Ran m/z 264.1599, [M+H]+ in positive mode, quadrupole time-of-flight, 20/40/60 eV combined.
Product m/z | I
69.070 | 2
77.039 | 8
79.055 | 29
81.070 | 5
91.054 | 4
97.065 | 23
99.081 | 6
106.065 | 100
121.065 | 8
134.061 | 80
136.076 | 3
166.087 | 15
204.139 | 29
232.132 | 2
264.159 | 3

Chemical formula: C15H21NO3
Output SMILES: COC(C(=O)NC1(C)CCOCC1)c1ccccc1
